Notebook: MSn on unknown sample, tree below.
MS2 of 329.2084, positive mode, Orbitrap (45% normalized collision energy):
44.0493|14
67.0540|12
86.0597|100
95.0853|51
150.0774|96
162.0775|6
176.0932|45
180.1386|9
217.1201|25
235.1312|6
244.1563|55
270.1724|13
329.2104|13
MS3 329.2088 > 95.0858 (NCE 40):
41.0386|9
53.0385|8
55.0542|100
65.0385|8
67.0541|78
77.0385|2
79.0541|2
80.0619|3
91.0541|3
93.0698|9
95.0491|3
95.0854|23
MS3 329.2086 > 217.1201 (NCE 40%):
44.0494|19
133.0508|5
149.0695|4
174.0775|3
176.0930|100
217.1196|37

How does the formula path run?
C17H25N6O+ -(C10H14N6O)-> C7H11+
C17H25N6O+ -(C7H12O)-> C10H13N6+
Identify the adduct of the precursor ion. [M+H]+. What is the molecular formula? C17H24N6O. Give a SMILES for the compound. CC(=O)N1CCN(c2ncnc3c2cnn3C)CC12CCCCC2.
